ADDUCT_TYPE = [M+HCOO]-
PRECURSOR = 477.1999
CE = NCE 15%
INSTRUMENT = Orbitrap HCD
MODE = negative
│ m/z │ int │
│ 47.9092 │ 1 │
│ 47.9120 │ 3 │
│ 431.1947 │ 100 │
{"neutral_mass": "432.2022", "formula": "C22H24N8O2", "groups": "amide; pyridine; piperazine; furan", "smiles": "O=C(CCc1nnc2ccc(NCc3ccco3)nn12)N1CCN(c2ccccn2)CC1"}
